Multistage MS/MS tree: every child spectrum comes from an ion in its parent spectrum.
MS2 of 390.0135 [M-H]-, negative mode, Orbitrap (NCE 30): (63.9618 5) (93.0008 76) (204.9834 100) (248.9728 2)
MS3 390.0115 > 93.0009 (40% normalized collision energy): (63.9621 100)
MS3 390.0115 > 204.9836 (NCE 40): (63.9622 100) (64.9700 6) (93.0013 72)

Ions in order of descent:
C14H11ClF2N3O4S- -(C12H6ClF2N3O2)-> C2H5O2S-
1. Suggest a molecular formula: C14H12ClF2N3O4S
2. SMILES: N(C(=O)c1nc(S(=O)(=O)CC)ncc1Cl)c1ccc(OC(F)F)cc1
